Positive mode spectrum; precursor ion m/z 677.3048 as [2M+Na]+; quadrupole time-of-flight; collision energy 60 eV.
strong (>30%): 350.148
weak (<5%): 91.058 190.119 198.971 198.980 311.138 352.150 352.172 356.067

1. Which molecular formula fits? C18H21N3O3
2. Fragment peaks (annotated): 350.148 C18H21N3NaO3+
3. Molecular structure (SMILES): CC(C)(C)CC(=O)Nc1ccc(Oc2cccc(C(N)=O)c2)nc1
4. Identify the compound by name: 3-{[5-(3,3-dimethylbutanamido)pyridin-2-yl]oxy}benzamide
